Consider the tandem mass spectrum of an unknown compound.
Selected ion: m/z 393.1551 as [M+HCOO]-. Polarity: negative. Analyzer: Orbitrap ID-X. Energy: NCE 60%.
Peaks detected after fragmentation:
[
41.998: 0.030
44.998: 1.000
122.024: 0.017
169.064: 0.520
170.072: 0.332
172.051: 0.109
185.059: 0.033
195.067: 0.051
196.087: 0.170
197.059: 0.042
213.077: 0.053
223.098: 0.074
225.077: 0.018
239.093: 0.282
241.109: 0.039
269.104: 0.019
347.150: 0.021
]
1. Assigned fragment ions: 239.093 C13H11N4O-, 213.077 C11H9N4O-, 197.059 C11H7N3O-, 170.072 C10H8N3-, 169.064 C10H7N3-
2. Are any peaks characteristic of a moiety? 41.998 = cyanate
3. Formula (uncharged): C20H20N4O2
4. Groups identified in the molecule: amide; alcohol; aniline nitrogen; benzene ring; pyrimidine
5. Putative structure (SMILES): CC(NC(=O)c1ccc(Nc2ncccn2)cc1)C(O)c1ccccc1
